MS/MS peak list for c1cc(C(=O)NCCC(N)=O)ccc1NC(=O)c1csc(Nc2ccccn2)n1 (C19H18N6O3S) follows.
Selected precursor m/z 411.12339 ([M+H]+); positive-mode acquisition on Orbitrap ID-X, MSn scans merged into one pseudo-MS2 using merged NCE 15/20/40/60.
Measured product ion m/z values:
51.02293 <91> 71.99021 <79> 72.04430 <27> [C3H6NO+] 78.03383 <96> [C5H4N+] 96.04436 <123> 105.04460 <999> [C6H5N2+] 120.04423 <250> [C7H6NO+] 121.02824 <197> 136.00895 <85> 176.02766 <527> [C8H6N3S+] 203.03847 <30> [C9H7N4S+] 204.02268 <238> [C9H6N3OS+] 222.03319 <760> 323.05973 <976> [C16H11N4O2S+] 394.09699 <172> [C19H16N5O3S+] 411.12352 <74> [C19H19N6O3S+]
